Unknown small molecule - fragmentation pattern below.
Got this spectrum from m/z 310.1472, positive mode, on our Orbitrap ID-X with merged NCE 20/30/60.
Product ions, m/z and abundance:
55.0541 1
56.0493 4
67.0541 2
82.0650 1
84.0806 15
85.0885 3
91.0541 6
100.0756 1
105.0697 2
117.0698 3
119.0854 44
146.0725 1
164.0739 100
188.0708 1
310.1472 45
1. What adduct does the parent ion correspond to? [M+H]+
2. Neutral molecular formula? C16H23NO3S
3. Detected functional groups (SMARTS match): amide; benzene ring; pyrrolidine
4. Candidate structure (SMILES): CCc1cccc(CC(=O)N2CCC(CS(C)(=O)=O)C2)c1
